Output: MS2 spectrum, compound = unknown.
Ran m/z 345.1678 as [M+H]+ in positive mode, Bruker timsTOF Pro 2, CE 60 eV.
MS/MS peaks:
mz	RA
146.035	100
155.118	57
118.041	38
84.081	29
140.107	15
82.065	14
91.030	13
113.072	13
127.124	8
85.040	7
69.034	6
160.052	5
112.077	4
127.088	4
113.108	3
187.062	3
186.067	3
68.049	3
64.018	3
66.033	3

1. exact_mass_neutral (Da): 344.1597
2. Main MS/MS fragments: 155.118 C8H15N2O+, 146.035 C7H4N3O+, 140.107 C8H14NO+, 118.041 C6H4N3+, 84.081 C5H10N+
3. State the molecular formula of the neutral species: C16H20N6O3
4. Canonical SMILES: CCN1CCN(C(=O)c2ccnc3c(C(N)=O)cnn23)C(C)(C)C1=O
5. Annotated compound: 7-(4-ethyl-2,2-dimethyl-3-oxopiperazine-1-carbonyl)pyrazolo[1,5-a]pyrimidine-3-carboxamide
